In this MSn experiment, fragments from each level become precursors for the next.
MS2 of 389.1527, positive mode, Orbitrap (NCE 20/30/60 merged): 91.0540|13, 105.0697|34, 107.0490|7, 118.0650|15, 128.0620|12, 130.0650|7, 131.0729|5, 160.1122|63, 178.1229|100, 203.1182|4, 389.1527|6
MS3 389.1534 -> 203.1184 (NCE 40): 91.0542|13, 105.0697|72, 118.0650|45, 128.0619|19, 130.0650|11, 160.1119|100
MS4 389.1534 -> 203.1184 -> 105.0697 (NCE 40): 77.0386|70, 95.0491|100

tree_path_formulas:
C20H25N2O4S+ -(C8H10O3S)-> C12H15N2O+ -(C4H6N2O)-> C8H9+
Question: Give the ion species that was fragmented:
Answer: [M+H]+
Question: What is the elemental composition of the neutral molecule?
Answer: C20H24N2O4S
Question: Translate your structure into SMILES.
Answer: CC1CN(C(=O)NCc2ccc(S(C)(=O)=O)cc2)CC(c2ccccc2)O1
